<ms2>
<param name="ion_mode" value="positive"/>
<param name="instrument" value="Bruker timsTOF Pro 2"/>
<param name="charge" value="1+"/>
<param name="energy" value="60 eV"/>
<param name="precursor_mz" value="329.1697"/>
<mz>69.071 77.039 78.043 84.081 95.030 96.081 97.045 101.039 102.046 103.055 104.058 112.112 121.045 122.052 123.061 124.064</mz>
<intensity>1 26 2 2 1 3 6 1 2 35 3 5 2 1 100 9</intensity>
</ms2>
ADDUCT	[M+H]+
NEUTRAL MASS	328.1621
PRECURSOR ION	C16H26FN2O2S+
FRAGMENTS	123.061 C8H8F+, 112.112 C7H14N+, 103.055 C8H7+, 97.045 C6H6F+, 77.039 C6H5+
DIAGNOSTIC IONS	77.039 = phenyl
FORMULA	C16H25FN2O2S
RDBE	5
GROUPS	tertiary amine; sulfonamide; benzene ring; piperidine; aryl fluoride
SMILES	c1(F)cc(C)ccc1CS(=O)(=O)N(C)C1CCN(C)C(C)C1
